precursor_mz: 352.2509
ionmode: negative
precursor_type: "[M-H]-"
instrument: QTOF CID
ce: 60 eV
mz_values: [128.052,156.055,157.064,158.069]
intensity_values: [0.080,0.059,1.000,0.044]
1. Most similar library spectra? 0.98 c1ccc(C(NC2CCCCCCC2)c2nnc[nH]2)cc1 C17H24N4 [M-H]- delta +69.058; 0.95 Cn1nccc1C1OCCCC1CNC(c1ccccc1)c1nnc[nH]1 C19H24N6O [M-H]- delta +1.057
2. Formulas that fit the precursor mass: C21H31N5 (+0.7 ppm), C18H32FN5O (-2.6 ppm), C18H37F2NOS (+5.1 ppm), C13H32FN7O3 (+8.8 ppm); 15 CHNOPSFCl formulas within 10 ppm
3. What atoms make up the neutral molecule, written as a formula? C21H31N5
4. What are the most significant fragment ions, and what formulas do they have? 157.064 C9H7N3-
5. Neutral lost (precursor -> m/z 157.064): C12H23N2
6. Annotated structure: c1ccccc1C(NC1CCN(CC2CCCCC2)CC1)c1nnc[nH]1
